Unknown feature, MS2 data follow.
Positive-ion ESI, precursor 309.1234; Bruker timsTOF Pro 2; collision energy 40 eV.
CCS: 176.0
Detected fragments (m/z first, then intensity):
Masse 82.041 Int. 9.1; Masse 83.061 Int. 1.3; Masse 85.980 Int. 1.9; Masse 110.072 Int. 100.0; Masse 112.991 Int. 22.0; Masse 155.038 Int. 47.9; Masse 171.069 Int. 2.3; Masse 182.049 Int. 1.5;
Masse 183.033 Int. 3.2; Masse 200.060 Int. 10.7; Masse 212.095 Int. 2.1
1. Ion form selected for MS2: [M+H]+
2. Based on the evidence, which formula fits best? C13H17ClN6O
3. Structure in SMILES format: CC(C)c1ncc(Cl)c(C(=O)NC(C)(C)c2nnc[nH]2)n1
